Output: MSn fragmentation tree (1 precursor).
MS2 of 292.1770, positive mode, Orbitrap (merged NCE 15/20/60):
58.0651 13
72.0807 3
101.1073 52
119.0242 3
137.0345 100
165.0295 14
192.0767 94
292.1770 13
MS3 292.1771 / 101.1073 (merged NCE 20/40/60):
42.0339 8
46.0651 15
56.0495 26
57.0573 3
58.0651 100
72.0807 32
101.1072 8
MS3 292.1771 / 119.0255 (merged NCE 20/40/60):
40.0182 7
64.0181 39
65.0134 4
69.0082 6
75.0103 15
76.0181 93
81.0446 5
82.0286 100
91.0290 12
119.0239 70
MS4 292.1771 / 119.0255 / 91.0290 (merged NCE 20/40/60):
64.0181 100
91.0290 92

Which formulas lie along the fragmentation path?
C14H22N5O2+, minus C9H9N3O2 gives C5H13N2+
- Ion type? [M+H]+
- What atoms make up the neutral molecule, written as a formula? C14H21N5O2
- Structural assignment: CN(C)C(=O)c1cc(NC(=O)N2CC(N(C)C)C2)ccn1
